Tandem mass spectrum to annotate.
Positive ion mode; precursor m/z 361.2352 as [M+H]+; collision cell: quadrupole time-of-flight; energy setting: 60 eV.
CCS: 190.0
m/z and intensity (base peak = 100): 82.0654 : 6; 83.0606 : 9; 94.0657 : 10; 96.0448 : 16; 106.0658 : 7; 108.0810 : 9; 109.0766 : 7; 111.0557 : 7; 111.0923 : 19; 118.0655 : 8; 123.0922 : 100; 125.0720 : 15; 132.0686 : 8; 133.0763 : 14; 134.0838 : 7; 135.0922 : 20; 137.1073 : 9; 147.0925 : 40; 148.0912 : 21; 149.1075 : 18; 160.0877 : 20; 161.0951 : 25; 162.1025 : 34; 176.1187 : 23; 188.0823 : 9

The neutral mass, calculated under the [M+H]+ assumption, is 361.2352 - 1.0073 = 360.2279 Da.
Neutral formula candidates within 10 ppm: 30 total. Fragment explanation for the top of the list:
C18H28N6O2 +1.5 ppm, 95%
C16H27F3N6 +8.3 ppm, 88%
C23H28N4 -9.6 ppm, 89%
Anyone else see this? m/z 125.0720 fits C6H9N2O+ from C18H28N6O2 but nothing from C23H28N4.
Assigned: C18H28N6O2; ppm error +1.5; rings + double bonds 8.
Fragment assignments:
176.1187 C10H14N3+, loss of C8H15N3O2
162.1025 C9H12N3+, loss of C9H17N3O2
147.0925 C9H11N2+, loss of C9H18N4O2
135.0922 C8H11N2+, loss of C10H18N4O2
123.0922 C7H11N2+, loss of C11H18N4O2
Cleavage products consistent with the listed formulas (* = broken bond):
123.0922 *C(*)c1c(C)nn(C)c1C
Note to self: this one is c1(C)nn(C)c(C)c1C1C(NCc2noc(C(C)(C)C)n2)CC(=O)N1C, C18H28N6O2.
